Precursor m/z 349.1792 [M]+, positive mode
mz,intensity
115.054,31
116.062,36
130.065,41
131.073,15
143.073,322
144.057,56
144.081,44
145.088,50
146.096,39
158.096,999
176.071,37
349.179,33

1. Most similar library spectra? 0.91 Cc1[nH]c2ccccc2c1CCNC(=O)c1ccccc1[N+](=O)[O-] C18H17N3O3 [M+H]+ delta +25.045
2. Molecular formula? C21H23N3O2
3. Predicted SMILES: Cc1[nH]c2ccccc2c1CCNCc1ccc(C=CC(=O)NO)cc1
4. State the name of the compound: Panobinostat
5. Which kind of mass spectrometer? Orbitrap ID-X
6. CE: stepped or merged NCE 15/20/60
